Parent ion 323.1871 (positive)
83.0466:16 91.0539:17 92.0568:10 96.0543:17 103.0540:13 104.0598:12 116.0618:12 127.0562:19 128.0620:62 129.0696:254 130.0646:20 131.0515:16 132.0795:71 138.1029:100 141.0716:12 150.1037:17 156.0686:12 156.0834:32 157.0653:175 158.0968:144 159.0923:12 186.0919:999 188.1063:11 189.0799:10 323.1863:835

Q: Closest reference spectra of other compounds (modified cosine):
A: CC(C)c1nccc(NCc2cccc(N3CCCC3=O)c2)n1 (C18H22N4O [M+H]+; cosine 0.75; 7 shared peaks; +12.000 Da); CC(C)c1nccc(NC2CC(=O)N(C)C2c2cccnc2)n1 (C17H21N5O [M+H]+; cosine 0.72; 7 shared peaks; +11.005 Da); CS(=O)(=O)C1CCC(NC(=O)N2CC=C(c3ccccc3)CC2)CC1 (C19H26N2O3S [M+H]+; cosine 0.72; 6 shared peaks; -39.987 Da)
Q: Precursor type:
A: [M+H-H2O]+
Q: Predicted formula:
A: C19H24N4O2
Q: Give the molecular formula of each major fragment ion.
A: 186.0919 C12H12NO+; 158.0968 C11H12N+; 157.0653 C11H9O+; 138.1029 C7H12N3+; 132.0795 C9H10N+; 129.0696 C10H9+; 128.0620 C10H8+
Q: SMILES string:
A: O=C(O)C1CN(Cc2nnc3n2CCCCC3)CC1c1ccccc1
Q: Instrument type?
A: Bruker timsTOF Pro 2
Q: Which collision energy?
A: stepped 20/40/60 eV
Q: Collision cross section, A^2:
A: 173.0
